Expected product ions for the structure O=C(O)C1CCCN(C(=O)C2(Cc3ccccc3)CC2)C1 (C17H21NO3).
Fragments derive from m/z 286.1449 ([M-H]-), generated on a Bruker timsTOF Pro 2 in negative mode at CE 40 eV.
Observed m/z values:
|mass/charge|Relative|
|---:|---:|
|263.072|3.6|
|242.152|71.4|
|181.052|67.0|
|166.068|3.1|
|131.086|100.0|
Collision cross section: 182.6
